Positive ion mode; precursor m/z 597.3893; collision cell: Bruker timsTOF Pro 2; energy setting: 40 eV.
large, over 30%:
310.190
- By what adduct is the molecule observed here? [2M+Na]+
- Provide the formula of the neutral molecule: C17H25N3O
